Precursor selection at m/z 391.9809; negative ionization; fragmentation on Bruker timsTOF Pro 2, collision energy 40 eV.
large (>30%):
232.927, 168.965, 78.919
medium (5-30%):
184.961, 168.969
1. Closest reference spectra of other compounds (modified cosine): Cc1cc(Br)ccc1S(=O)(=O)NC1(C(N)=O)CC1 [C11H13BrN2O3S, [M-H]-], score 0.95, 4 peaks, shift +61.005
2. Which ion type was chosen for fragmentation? [M-H]-
3. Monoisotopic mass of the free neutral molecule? 392.9895
4. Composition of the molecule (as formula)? C14H12BrN5O2S
5. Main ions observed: 232.927 C7H6BrO2S-; 168.965 C7H6Br-; 78.919 Br-
6. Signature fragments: 78.919 = bromide
7. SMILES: Cc1cc(S(=O)(=O)Nc2ccccc2-n2cnnn2)ccc1Br
